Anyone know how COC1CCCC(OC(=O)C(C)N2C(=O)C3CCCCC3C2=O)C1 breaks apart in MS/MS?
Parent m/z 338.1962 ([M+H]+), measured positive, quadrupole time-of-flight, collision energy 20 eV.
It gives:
           n     Peak m/z        Abund
======================================
           1      79.0552            4
           2      81.0704           59
           3     113.0969          100
           4     180.1033           23
           5     208.0966            3
           6     226.1100           14
           7     336.1852            3
Collision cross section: 177.9
